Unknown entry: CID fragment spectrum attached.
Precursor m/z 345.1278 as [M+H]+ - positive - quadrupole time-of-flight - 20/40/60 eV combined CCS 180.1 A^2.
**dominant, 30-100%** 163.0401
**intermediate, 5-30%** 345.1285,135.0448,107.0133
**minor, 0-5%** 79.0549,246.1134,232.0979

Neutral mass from [M+H]+: 345.1278 - 1.0073 = 344.1205 Da.
Formula: C18H20N2O3S, +3.1 ppm, RDBE 10 (one of 79 candidates at 10 ppm).
Diagnostic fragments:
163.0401 C9H7O3+, loss of C9H14N2S
135.0448 C8H7O2+, loss of C10H14N2OS
107.0133 C6H3O2+, loss of C12H18N2OS
Our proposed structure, Cc1csc(C2CCCCN2C(=O)c2ccc3c(c2)OCCO3)n1, matches the formula C18H20N2O3S.
